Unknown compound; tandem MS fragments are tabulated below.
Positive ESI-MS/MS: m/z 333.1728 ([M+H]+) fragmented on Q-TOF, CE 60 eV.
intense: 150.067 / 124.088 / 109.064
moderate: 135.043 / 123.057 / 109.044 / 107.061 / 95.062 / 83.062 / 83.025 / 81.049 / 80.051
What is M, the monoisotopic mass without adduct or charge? 332.1649. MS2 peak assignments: 109.044 C7H6F+; 83.062 C4H7N2+. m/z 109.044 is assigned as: C7H6F+. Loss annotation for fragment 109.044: C10H16N4O2. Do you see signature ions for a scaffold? 109.044 = fluorobenzyl. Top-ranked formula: C17H21FN4O2. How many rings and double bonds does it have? 9. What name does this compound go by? 3-[(1R,2S)-2-(4-fluorophenyl)cyclopropyl]-1-[3-(2-methoxyethyl)-1-methyl-1H-pyrazol-5-yl]urea. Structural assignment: C(=O)(Nc1cc(CCOC)nn1C)NC1CC1c1ccc(F)cc1.
